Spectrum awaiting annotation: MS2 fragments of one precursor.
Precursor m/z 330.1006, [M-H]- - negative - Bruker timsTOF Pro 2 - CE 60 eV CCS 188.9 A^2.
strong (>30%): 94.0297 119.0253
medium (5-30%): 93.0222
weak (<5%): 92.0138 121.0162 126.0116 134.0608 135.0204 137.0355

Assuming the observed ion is [M-H]-, M is 330.1006 + 1.0073 = 331.1079 Da.
Formula: C17H18ClN3O2, -2.7 ppm, RDBE 10 (one of 54 candidates at 10 ppm).
Diagnostic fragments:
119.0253 C6H3N2O-, loss of C11H14ClNO
94.0297 C5H4NO-, loss of C12H13ClN2O
92.0138 C5H2NO-, loss of C12H15ClN2O
Q: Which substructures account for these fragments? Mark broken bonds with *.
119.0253 *NC(=O)c1ccc(*)nc1
94.0297 *c1ccc(O)nc1
92.0138 *c1ccc(O)nc1
The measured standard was N-[1-(2-chlorophenyl)piperidin-3-yl]-6-hydroxypyridine-3-carboxamide (C17H18ClN3O2), SMILES O=C(NC1CCCN(c2ccccc2Cl)C1)c1ccc(O)nc1.
Caveat: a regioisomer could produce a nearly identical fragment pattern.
